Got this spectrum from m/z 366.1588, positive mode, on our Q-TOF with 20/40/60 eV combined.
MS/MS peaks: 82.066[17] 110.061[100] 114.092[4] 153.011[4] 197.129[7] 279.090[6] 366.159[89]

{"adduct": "[M+H]+", "formula": "C18H24ClN3O3", "smiles": "Cc1ccc(C(=O)NC2CC(=O)N(CCN3CCOCC3)C2)c(Cl)c1"}
